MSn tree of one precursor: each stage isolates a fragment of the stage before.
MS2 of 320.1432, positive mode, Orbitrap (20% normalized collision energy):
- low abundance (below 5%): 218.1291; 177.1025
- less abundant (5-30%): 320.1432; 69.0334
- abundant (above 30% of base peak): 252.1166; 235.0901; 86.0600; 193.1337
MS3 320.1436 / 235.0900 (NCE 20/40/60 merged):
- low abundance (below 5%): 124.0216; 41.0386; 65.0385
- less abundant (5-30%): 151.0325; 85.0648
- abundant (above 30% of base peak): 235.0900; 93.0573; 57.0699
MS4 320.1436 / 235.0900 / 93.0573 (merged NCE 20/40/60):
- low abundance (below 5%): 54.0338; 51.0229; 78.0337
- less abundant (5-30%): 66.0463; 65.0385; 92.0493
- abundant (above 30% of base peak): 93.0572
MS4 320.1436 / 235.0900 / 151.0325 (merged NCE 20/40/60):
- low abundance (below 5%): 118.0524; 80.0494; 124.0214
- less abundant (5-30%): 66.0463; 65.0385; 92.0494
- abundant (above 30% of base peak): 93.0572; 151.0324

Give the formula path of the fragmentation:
C16H22N3O2S+, minus C4H7NO gives C12H15N2OS+, minus C6H8NOS gives C6H7N+
C16H22N3O2S+, minus C4H7NO gives C12H15N2OS+, minus C5H8O gives C7H7N2S+
Question: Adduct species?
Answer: [M+H]+
Question: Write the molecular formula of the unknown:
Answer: C16H21N3O2S
Question: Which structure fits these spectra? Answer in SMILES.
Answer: C(=O)(NC(=S)Nc1ccc(NC(=O)CC(C)C)cc1)C1CC1
